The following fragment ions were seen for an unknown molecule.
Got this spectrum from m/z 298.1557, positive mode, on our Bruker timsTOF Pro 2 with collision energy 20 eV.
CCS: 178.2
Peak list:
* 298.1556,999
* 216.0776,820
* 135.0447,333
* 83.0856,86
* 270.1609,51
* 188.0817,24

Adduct [M+H]+ -> M = 298.1557 - 1.0073 = 297.1484 Da
My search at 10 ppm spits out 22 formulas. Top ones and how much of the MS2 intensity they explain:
C17H19N3O2 +2.3 ppm, 100%
C15H24NO3P -3.2 ppm, 100%
C16H24ClNO2 -3.8 ppm, 100%
Candidate C17H19N3O2 preferred (+2.3 ppm, RDBE 10); candidates such as C15H24NO3P achieve the same coverage only with more heteroatom kinds.
Key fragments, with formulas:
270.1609 C16H20N3O+, loss of carbon monoxide (CO)
216.0776 C11H10N3O2+, loss of C6H10
83.0856 C6H11+, loss of C11H9N3O2
The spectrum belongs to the C17H19N3O2 compound COc1ccc(-c2nc(C#N)c(NC3CCCCC3)o2)cc1.
